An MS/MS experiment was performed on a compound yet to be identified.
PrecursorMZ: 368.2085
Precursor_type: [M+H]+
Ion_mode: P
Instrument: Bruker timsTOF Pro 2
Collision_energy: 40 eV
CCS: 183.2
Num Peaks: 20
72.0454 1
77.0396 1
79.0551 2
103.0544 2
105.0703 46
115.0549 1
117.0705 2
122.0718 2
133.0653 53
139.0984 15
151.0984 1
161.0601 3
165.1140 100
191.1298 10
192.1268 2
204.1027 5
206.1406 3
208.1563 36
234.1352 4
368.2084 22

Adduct [M+H]+ -> M = 368.2085 - 1.0073 = 367.2012 Da
Of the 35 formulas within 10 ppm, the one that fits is C20H25N5O2 (+1.1 ppm, RDBE 11).
Peak-by-peak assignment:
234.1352 C11H16N5O+, loss of C9H10O
208.1563 C10H18N5+, loss of C10H8O2
206.1406 C10H16N5+, loss of C10H10O2
204.1027 C12H14NO2+, loss of C8H12N4
191.1298 C10H15N4+, loss of C10H11NO2
165.1140 C8H13N4+, loss of C12H13NO2
139.0984 C6H11N4+, loss of C14H15NO2
133.0653 C9H9O+, loss of C11H17N5O
105.0703 C8H9+, loss of C12H17N5O2
Answer: C20H25N5O2, Cc1cccc2c1OC(C(=O)N1CCN(c3ccnc(N(C)C)n3)CC1)C2
